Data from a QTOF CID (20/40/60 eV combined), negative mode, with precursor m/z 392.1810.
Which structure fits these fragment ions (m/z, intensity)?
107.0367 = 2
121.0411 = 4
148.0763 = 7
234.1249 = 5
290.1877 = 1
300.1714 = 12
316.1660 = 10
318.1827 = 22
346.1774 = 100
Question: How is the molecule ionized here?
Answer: [M+HCOO]-
Question: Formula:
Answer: C18H25N3O4
Question: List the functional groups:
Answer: amide; lactam; alcohol; pyridine
Question: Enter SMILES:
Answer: O=C(CN1CCCCC(O)C1=O)NCc1ccc(OCC2CC2)nc1
